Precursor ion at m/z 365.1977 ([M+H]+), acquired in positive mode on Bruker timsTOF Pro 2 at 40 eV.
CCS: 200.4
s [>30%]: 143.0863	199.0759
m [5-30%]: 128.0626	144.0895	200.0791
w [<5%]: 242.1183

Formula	C21H24N4O2
Fragments	199.0759 C13H11O2+, 143.0863 C11H11+, 128.0626 C10H8+
Smiles	CCc1ccc(-c2ccc(C(=O)N3CCN(c4cnn(C)c4)CC3)o2)cc1
